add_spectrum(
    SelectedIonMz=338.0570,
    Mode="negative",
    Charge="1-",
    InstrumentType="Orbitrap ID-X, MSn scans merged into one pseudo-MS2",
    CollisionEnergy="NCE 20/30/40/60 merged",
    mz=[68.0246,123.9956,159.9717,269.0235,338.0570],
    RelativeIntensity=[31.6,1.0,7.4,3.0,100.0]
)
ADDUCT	[M-H]-
FORMULA	C14H15Cl2N5O
SMILES	O=C(CN1CCC(n2ccnn2)C1)Nc1ccc(Cl)cc1Cl
